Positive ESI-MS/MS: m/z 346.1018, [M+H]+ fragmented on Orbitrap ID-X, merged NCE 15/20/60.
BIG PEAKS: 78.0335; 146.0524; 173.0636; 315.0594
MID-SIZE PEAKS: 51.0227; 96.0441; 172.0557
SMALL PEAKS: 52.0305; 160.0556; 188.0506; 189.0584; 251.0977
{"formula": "C17H16FN3O2S", "smiles": "CNCc1cc(-c2ccccc2F)n(S(=O)(=O)c2cccnc2)c1", "name": "Vonoprazan"}
